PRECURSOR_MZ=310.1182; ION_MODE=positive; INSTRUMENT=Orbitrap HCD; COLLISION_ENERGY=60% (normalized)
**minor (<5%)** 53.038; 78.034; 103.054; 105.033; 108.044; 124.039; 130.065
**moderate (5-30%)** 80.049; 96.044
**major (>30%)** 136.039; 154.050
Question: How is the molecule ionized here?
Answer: [M+H]+
Question: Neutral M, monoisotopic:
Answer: 309.1113
Question: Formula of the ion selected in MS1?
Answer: C17H16N3O3+
Question: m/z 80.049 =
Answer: C5H6N+
Question: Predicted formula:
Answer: C17H15N3O3
Question: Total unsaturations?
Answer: 12
Question: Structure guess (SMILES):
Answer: C(=O)(NCc1cc(-c2ccccc2)on1)c1cccn(C)c1=O
